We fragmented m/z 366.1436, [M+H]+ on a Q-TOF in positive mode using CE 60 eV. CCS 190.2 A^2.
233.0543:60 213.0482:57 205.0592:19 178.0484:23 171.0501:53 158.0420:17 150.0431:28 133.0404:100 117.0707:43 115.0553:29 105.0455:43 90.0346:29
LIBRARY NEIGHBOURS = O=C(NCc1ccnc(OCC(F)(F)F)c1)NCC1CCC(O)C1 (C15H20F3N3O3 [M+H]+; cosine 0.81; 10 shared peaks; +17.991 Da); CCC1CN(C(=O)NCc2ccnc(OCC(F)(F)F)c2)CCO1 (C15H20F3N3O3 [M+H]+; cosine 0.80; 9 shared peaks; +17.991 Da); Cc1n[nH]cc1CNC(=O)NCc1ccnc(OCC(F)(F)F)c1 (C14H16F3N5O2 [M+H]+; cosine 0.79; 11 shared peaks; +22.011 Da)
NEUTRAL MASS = 365.1351
FORMULA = C18H18F3N3O2
FRAGMENTS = 233.0543 C9H8F3N2O2+; 213.0482 C9H7F2N2O2+; 150.0431 C7H6N2O2+
RDBE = 10
SMILES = O=C(NCc1ccnc(OCC(F)(F)F)c1)NC1Cc2ccccc2C1
